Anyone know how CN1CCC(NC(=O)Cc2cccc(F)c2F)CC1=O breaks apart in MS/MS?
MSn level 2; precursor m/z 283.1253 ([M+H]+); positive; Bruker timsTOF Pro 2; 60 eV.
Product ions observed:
mass/charge I
=======================
70.065      3
72.045      5
81.034      5
84.081      12
94.065      5
101.020     2
110.060     7
112.076     100
127.036     13
CCS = 161.0
